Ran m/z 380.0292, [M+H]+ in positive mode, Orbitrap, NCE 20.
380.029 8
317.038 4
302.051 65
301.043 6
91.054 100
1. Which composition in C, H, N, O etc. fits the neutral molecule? C16H14ClN3O2S2
2. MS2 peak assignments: 302.051 C15H13ClN3S+; 301.043 C15H12ClN3S+; 91.054 C7H7+
3. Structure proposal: c1cc(Cl)ccc1-c1nc(SCc2ccccc2)n(S(C)(=O)=O)n1
